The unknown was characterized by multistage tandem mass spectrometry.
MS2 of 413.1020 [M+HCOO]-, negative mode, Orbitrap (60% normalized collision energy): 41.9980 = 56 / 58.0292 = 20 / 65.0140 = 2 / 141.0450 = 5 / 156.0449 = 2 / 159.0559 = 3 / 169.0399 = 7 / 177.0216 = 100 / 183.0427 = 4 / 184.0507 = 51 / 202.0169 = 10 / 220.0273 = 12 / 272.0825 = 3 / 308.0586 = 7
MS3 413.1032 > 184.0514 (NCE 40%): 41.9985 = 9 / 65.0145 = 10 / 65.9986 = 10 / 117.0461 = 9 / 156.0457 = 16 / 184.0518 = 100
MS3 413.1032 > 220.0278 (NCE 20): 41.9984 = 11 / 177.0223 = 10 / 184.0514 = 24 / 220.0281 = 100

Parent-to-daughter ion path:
C20H18ClN4O4- -(C10H12ClNO3)-> C10H6N3O-
C20H18ClN4O4- -(C10H11NO3)-> C10H7ClN3O-
{"formula": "C19H17ClN4O2", "smiles": "NC(=O)CC(NC(=O)c1cn[nH]c1-c1ccccc1Cl)c1ccccc1"}
